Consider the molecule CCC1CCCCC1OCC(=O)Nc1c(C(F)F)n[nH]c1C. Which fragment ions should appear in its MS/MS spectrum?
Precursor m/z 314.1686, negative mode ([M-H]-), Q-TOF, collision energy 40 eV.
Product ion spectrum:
119.0485	13
120.0474	5
123.0811	3
125.0973	32
127.1125	24
134.0357	16
146.0356	4
147.0437	100
148.0510	27
163.0380	3
274.1566	10
